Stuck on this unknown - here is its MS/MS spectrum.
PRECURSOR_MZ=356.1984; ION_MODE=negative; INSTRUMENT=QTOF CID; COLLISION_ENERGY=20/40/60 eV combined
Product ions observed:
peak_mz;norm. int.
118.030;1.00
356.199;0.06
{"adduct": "[M-H]-", "neutral_mass": "357.2052", "precursor_ion": "C20H26N3O3-", "fragments": "118.030 C7H4NO-", "formula": "C20H27N3O3", "rdbe": "9", "groups": "amide; tertiary amine; nitrile; benzene ring; morpholine", "smiles": "C1CCCCC1(CNC(=O)COc1ccccc1C#N)N1CCOCC1"}
